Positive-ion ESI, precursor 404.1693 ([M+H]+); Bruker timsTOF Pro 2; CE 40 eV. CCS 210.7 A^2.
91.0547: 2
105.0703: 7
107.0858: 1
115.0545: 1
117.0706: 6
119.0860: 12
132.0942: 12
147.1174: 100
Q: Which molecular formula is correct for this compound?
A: C22H26FNO3S
Q: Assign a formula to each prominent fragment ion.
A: 119.0860 C9H11+
Q: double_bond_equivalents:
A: 10
Q: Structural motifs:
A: amide, sulfone, benzene ring, aryl fluoride
Q: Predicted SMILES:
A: CC(C)(C)c1ccc(CN(C(=O)c2ccccc2F)C2CCS(=O)(=O)C2)cc1
Q: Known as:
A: N-[(4-tert-butylphenyl)methyl]-N-(1,1-dioxo-1lambda6-thiolan-3-yl)-2-fluorobenzamide
